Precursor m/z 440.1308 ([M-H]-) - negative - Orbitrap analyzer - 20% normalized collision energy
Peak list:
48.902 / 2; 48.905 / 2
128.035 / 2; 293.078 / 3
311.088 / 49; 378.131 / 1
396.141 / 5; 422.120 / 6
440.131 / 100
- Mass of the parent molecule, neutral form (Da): 441.1397
- Deduce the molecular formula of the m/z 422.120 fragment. C19H16N7O5-
- NEUTRAL_LOSSES: H2O (water) to 422.120, CO2 (carbon dioxide) to 396.141
- Top-ranked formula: C19H19N7O6
- Calculate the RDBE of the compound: 14
- Tentative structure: C(=O)(O)CCC(NC(=O)c1ccc(NCc2cnc3[nH]c(N)nc(=O)c3n2)cc1)C(=O)O
- Library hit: 2-((4-((2-Amino-4-Oxo-1H-Pteridin-6-Yl)Methylamino)Benzoyl)Amino)Pentanedioic Acid
- Taxa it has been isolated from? Arabidopsis thaliana, Angelica sinensis, Phaseolus vulgaris, among others
